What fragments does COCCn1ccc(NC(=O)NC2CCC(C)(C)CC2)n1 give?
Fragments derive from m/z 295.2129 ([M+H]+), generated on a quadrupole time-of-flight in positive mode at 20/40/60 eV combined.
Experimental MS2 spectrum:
<peaks>
[110.0352,27] <C4H4N3O+>
[110.0718,71] <C5H8N3+>
[128.1440,42] <C8H18N+>
[136.0512,263] <C6H6N3O+>
[142.0979,81] <C6H12N3O+>
[168.0771,493] <C7H10N3O2+>
[185.1042,685] <C7H13N4O2+>
[295.2135,1000] <C15H27N4O2+>
</peaks>
